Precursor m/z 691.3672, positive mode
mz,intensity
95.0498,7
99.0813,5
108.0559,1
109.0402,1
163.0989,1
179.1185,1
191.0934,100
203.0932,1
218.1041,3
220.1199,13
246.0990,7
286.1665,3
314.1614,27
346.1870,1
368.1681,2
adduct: [2M+H]+
formula: C17H23N5O3
precursor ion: C34H47N10O6+
fragments: 314.1614 C16H20N5O2+; 246.0990 C11H12N5O2+; 220.1199 C10H14N5O+; 191.0934 C9H11N4O+; 99.0813 C6H11O+; 95.0498 C6H7O+
smiles: COC1(C(=O)N2CC(C)(c3nnc(-c4cn(C)cn4)o3)C2)CCCC1
instrument: Bruker timsTOF Pro 2
collision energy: 60 eV
ccs: 257.2
